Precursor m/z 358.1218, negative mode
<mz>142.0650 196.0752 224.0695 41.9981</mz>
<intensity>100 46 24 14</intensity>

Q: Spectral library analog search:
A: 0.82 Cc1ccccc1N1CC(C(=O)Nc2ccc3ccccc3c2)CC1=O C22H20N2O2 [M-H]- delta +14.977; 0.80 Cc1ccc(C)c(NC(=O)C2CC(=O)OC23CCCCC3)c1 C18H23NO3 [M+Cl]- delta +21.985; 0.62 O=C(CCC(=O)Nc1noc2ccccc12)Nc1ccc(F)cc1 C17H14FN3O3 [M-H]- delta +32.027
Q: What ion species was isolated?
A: [M+Cl]-
Q: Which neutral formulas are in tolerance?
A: C20H21NO3 (+0.8 ppm), C12H25N3O5S (+2.8 ppm), C14H22N5O2P (+4.0 ppm), C10H22FN7O2S (-4.9 ppm); 18 CHNOPSFCl formulas within 5 ppm
Q: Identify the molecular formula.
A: C20H21NO3
Q: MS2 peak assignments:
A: 41.9981 CNO-
Q: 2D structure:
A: O=C1CC(C(=O)Nc2cccc3ccccc23)C2(CCCCC2)O1
Q: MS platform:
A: Orbitrap ID-X
Q: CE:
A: NCE 60%
